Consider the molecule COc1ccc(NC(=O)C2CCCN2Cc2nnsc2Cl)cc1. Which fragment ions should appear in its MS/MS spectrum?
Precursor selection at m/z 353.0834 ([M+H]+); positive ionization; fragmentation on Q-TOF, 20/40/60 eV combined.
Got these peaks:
strong [>30%]: 104.9566, 202.0202 [C7H9ClN3S+] | medium [5-30%]: 215.1184 [C13H15N2O+], 174.0144, 353.0843 [C15H18ClN4O2S+], 70.0660 [C4H8N+], 219.1134 [C12H15N2O2+], 216.1250 [C13H16N2O+], 289.1014, 261.1060, 122.0607 [C7H8NO+], 136.0763 [C8H10NO+], 217.1338 [C13H17N2O+], 78.9412, 68.9803, 138.0378 | weak [<5%]: 233.1292 [C13H17N2O2+], 201.1028 [C12H13N2O+], 124.0762 [C7H10NO+], 68.0503 [C4H6N+]
